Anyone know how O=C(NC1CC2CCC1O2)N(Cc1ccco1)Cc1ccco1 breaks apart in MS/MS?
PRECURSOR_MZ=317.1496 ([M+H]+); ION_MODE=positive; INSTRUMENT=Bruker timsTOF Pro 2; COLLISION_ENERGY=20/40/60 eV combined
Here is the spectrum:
81.035 = 100 "C5H5O+", 110.061 = 36 "C6H8NO+", 317.150 = 34 "C17H21N2O4+", 194.119 = 8
